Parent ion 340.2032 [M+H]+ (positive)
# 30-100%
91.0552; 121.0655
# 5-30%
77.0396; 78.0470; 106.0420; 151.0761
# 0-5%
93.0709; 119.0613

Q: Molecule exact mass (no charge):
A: 339.1947
Q: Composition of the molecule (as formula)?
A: C20H25N3O2
Q: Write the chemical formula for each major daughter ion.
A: 151.0761 C9H11O2+; 121.0655 C8H9O+; 91.0552 C7H7+; 78.0470 C6H6+; 77.0396 C6H5+
Q: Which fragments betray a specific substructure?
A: 121.0655 = methoxybenzyl; 91.0552 = benzyl/tropylium; 77.0396 = phenyl
Q: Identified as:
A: [1-(1H-1,3-benzodiazol-2-yl)-2-methylpropyl][(2,4-dimethoxyphenyl)methyl]amine
Q: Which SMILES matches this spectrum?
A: COc1ccc(CNC(c2nc3ccccc3[nH]2)C(C)C)c(OC)c1
Q: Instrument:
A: Bruker timsTOF Pro 2
Q: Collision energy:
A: 60 eV
Q: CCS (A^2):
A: 180.8
